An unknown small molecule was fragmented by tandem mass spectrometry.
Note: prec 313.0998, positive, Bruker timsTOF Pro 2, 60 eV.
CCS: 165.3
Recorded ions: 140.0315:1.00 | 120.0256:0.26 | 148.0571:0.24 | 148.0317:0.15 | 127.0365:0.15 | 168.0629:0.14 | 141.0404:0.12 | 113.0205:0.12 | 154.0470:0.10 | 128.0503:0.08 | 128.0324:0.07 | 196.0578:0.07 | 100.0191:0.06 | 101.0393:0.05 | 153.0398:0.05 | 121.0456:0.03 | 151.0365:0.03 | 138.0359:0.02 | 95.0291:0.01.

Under [M+H]+, neutral M equals 313.0998 - 1.0073 = 312.0925 Da.
Taking C14H14F2N2O4 from the 57 candidates at 10 ppm (+1.2 ppm error, RDBE 8).
What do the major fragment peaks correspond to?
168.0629 C9H8F2N+, loss of C5H7NO4
154.0470 C8H6F2N+, loss of C6H9NO4
148.0317 C9H5FO+, loss of C5H10FN2O3
141.0404 C6H7NO3+, loss of C8H8F2NO
140.0315 C7H4F2N+, loss of C7H11NO4
127.0365 C7H5F2+, loss of C7H10N2O4
113.0205 C6H3F2+, loss of C8H12N2O4
Fragment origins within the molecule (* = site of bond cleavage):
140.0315 *CN(*)c1c(F)cccc1F
113.0205 *c1c(F)cccc1F
Pretty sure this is CC(C(=O)O)C(=O)NC1CC(=O)N(c2c(F)cccc2F)C1 - formula checks out as C14H14F2N2O4.
